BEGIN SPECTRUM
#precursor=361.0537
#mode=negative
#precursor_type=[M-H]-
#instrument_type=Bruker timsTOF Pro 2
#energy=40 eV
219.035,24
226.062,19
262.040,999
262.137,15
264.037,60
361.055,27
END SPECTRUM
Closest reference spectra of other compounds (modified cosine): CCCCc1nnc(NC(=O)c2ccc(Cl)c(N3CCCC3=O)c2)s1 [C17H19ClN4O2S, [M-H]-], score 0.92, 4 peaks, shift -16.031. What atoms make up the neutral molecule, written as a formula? C16H15ClN4O2S. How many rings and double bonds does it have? 11. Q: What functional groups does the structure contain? amide; lactam; benzene ring; aryl chloride. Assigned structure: O=C(Nc1nnc(C2CC2)s1)c1ccc(Cl)c(N2CCCC2=O)c1.
